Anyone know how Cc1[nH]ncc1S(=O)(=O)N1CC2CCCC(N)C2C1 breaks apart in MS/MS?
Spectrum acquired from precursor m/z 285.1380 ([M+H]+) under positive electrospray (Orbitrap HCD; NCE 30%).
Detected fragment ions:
m/z;Abund;Annotation
79.0541;3;C6H7+
83.0602;7;C4H7N2+
95.0854;15;C7H11+
107.0854;7;C8H11+
122.0963;16;C8H12N+
123.1041;8;C8H13N+
124.1119;100;C8H14N+
145.0065;52;C4H5N2O2S+
174.0332;25;C5H8N3O2S+
203.0848;4;C8H15N2O2S+
268.1111;75;C12H18N3O2S+
285.1379;18;C12H21N4O2S+
